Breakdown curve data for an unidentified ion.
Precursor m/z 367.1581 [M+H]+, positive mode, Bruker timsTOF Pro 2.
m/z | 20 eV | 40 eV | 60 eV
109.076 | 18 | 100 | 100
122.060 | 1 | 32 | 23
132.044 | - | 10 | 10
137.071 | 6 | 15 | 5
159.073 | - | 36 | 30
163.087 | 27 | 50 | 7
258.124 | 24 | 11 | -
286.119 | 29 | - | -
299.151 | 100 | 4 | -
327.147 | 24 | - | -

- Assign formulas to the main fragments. 327.147 C17H19N4O3+; 286.119 C15H16N3O3+; 163.087 C9H11N2O+; 159.073 C7H9F2N2+; 137.071 C7H9N2O+; 132.044 C8H6NO+; 122.060 C7H8NO+; 109.076 C6H9N2+
- What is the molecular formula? C17H20F2N4O3
- Connectivity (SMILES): CNC(=O)COc1cccc(NC(=O)Cc2c(C)nn(C(F)F)c2C)c1
